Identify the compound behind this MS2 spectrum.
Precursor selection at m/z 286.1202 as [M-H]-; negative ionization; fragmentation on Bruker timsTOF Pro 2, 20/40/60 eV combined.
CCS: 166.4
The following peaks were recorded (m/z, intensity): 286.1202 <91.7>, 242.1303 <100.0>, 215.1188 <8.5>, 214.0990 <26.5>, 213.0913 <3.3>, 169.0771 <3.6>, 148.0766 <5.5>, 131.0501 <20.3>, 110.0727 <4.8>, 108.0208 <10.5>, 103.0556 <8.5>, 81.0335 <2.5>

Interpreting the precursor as [M-H]- gives M = 286.1202 + 1.0073, i.e. 287.1275 Da.
Exam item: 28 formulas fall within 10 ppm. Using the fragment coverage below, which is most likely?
C7H19ClFN7O2 +0.7 ppm, 83%
C15H17N3O3 +1.7 ppm, 87%
C9H18N7O2P +5.3 ppm, 33%
C8H14FN9O2 +7.1 ppm, 44%
Taking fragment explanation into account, C15H17N3O3 ranks highest (+1.7 ppm; RDBE 9).
Fragment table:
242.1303 C14H16N3O-, loss of carbon dioxide (CO2)
214.0990 C12H12N3O-, loss of C3H4O2
131.0501 C9H7O-, loss of C6H9N3O2
108.0208 C4H2N3O-, loss of C11H14O2
103.0556 C8H7-, loss of C7H9N3O3
Matched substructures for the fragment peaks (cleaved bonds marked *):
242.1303 *c1ccc(CCC(=O)Nc2cnn(CC)c2)cc1
214.0990 *c1ccc(CCC(=O)Nc2cnn(*)c2)cc1
108.0208 *C(=O)Nc1cnn(*)c1
103.0556 *CCc1ccc(*)cc1
It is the C15H17N3O3 compound drawn as CCn1cc(NC(=O)CCc2ccc(C(=O)O)cc2)cn1.
